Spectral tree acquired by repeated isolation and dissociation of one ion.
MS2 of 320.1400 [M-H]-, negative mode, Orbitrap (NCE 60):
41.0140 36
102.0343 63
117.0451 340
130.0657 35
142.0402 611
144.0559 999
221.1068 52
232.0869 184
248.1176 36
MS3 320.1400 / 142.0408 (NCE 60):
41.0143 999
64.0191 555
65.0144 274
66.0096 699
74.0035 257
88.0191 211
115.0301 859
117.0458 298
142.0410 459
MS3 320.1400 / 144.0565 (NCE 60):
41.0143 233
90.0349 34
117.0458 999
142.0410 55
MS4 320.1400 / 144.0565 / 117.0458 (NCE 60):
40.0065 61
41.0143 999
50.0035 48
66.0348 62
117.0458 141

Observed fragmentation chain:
C19H18N3O2-, minus C11H14O2 gives C8H4N3-
C19H18N3O2-, minus C11H12O2 gives C8H6N3-, minus CHN gives C7H5N2-
1. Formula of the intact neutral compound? C19H19N3O2
2. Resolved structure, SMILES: CCOC(=O)c1nc(NC(C)c2ccccc2)c2ccccc2n1
